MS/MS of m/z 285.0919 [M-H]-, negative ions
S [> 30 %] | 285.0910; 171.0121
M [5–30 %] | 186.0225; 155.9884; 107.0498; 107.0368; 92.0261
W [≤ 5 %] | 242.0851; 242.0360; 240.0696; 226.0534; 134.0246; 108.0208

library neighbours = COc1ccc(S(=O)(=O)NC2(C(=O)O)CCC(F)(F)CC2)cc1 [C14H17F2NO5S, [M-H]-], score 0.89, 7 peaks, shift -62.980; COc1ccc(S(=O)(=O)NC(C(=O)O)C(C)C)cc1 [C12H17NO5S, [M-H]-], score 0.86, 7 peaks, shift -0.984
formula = C12H18N2O4S
precursor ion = C12H17N2O4S-
fragments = 186.0225 C7H8NO3S-; 171.0121 C7H7O3S-; 155.9884 C6H4O3S-; 107.0498 C7H7O-; 92.0261 C6H4O-
groups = amide; methoxy; sulfonamide; benzene ring
smiles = COc1ccc(S(=O)(=O)NC(C(N)=O)C(C)C)cc1
name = 2-(4-methoxybenzenesulfonamido)-3-methylbutanamide
instrument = Bruker timsTOF Pro 2
collision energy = stepped 20/40/60 eV
ccs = 165.8
